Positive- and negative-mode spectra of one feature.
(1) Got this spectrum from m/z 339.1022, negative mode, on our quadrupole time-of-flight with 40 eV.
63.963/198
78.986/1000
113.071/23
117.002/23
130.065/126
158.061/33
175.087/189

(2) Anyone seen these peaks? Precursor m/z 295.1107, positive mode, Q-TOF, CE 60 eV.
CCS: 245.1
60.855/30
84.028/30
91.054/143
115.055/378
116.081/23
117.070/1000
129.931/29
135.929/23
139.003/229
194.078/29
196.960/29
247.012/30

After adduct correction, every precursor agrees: 294.1040 from 339.1022 as [M+HCOO]-; 294.1034 from 295.1107 as [M+H]+.
Formula	C14H18N2O3S
Fragments	from the [M+HCOO]- precursor, 175.087 C10H11N2O-; 158.061 C10H8NO-; 130.065 C9H8N-; 78.986 CH3O2S-; 63.963 O2S-
Smiles	c12ccccc1C(NC(=O)NC1CCS(=O)(=O)C1)CC2
